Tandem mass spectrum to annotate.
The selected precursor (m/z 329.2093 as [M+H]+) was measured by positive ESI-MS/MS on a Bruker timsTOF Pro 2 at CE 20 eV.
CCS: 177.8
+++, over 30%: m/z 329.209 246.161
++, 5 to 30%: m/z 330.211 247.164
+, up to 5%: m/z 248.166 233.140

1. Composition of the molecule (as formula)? C17H24N6O
2. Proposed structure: Cn1ncnc1CN1CC2CCCC2(c2nc(CC3CC3)no2)C1
